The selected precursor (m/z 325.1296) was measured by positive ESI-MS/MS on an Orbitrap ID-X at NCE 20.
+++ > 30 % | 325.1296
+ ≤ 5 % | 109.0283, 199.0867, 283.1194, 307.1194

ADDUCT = [M+H]+
FORMULA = C17H16N4O3
PRECURSOR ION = C17H17N4O3+
SMILES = CC(=O)Nc1cc2nn(-c3ccc4c(c3)OCCO4)nc2cc1C
